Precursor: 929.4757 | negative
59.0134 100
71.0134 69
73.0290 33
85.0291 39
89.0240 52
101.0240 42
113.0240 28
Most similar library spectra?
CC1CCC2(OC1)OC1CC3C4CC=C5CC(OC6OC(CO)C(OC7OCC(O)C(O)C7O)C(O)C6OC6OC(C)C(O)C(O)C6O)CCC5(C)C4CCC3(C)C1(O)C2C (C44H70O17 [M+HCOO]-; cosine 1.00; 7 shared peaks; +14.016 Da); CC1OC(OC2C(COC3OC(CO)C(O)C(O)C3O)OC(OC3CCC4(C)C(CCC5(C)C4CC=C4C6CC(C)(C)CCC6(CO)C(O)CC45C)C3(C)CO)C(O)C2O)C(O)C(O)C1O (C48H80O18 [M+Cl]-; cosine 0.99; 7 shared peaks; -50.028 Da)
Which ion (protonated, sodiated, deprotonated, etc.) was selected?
[M+HCOO]-
What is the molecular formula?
C45H72O17
Structural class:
Steroidal glycosides
What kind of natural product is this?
Terpenoids / Steroids / Spirostane steroids
What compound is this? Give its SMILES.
CC1CCC2(OC1)OC1CC3C4CC=C5CC(OC6OC(CO)C(OC7OC(C)C(O)C(O)C7O)C(O)C6OC6OC(C)C(O)C(O)C6O)CCC5(C)C4CCC3(C)C1(O)C2C
State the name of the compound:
Pennogenin 3-O-beta-chacotrioside
What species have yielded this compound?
Trillium erectum, Trillium camschatcense
MS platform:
Orbitrap ID-X
Collision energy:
60% (normalized)
